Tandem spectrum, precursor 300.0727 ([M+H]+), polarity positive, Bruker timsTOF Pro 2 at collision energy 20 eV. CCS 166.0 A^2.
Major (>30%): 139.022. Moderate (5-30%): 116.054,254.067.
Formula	C13H17NO3S2
Groups	carboxylic acid, amide, thioether, thiophene
Smiles	CCc1ccc(C(=O)NC2(C(=O)O)CCSCC2)s1
Name	4-(5-ethylthiophene-2-amido)thiane-4-carboxylic acid
